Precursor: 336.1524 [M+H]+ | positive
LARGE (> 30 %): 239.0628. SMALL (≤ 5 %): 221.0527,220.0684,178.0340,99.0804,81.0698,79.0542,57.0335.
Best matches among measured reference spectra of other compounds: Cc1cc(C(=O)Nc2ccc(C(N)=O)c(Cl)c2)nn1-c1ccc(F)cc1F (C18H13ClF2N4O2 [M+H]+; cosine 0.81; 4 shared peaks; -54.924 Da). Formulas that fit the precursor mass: C10H19F2N9S (-0.3 ppm), C11H25Cl2F2N5 (-1.1 ppm), C8H21F3N7O2P (+1.4 ppm), C17H19F2N3O2 (+1.8 ppm); 20 CHNOPSFCl formulas within 5 ppm. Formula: C17H19F2N3O2. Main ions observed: 221.0527 C11H7F2N2O+, 220.0684 C11H8F2N3+, 81.0698 C6H9+. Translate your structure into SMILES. Cc1cc(C(=O)NCC2CCCOC2)nn1-c1ccc(F)cc1F. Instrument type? Orbitrap ID-X. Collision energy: NCE 45.
